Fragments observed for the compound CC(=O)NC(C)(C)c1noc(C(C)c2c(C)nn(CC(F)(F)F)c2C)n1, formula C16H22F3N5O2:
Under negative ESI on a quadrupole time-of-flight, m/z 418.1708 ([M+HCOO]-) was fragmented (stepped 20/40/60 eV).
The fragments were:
| M/Z | RA |
| ---: | ---: |
| 110.041 | 5 |
| 119.062 | 2 |
| 177.063 | 6 |
| 178.077 | 61 |
| 189.076 | 3 |
| 198.084 | 29 |
| 218.088 | 8 |
| 218.092 | 3 |
| 246.081 | 3 |
| 246.088 | 4 |
| 246.093 | 4 |
| 246.103 | 3 |
| 273.098 | 3 |
| 299.108 | 4 |
| 330.153 | 3 |
| 357.141 | 6 |
| 372.164 | 100 |
CCS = 191.5
